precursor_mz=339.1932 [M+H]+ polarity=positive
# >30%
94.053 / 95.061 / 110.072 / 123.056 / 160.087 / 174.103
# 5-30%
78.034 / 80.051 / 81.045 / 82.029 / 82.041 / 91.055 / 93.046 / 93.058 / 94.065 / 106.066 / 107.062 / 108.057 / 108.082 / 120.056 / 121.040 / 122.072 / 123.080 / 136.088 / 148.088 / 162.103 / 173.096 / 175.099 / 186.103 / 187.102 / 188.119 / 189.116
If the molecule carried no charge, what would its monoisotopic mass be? 338.1855. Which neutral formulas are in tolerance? C18H22N6O (+1.2 ppm), C14H27FN2O6 (+1.8 ppm), C23H24F2 (+3.9 ppm), C20H31ClS (+7.2 ppm); 36 CHNOPSFCl formulas within 10 ppm. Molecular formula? C18H22N6O. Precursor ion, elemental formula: C18H23N6O+. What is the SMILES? Cc1cc(C(=O)N2CC(c3nc(C4CC4)n[nH]3)C(C3CC3)C2)cnn1. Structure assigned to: 5-[(3R,4R)-3-cyclopropyl-4-(3-cyclopropyl-1H-1,2,4-triazol-5-yl)pyrrolidine-1-carbonyl]-3-methylpyridazine. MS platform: Bruker timsTOF Pro 2. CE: 60 eV. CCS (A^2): 189.1.
